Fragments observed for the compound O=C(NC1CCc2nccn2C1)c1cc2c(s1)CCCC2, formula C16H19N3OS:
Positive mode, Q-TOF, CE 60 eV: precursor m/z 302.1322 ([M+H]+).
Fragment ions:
# LARGE [over 30%]
165.0376 [C9H9OS+]
# MEDIUM [5 to 30%]
77.0392 / 81.0452 [C4H5N2+] / 82.0534 [C4H6N2+] / 93.0706 / 97.0113 [C5H5S+] / 103.0546 / 104.0620 / 106.0532 [C6H6N2+] / 109.0110 [C6H5S+] / 119.0609 [C7H7N2+] / 121.0766 [C7H9N2+] / 137.0060 [C7H5OS+] / 137.0423 [C8H9S+]
# SMALL [up to 5%]
91.0547 / 95.0609 [C5H7N2+]
Collision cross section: 176.1
